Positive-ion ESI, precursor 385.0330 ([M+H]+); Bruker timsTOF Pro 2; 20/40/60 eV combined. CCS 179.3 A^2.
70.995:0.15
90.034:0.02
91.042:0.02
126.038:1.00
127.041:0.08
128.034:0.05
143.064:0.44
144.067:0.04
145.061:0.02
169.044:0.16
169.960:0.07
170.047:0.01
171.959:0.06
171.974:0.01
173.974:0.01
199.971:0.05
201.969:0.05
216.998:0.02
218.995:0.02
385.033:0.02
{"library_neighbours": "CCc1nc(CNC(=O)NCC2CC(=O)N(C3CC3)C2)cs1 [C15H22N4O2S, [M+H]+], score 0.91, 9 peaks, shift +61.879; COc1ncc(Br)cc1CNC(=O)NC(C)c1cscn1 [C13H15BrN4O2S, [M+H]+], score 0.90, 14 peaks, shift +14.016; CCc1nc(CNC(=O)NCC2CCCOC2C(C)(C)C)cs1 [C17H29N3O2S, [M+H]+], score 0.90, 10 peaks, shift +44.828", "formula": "C14H17BrN4O2S", "precursor_ion": "C14H18BrN4O2S+", "smiles": "CCc1nc(CNC(=O)NCc2cc(Br)cnc2OC)cs1"}
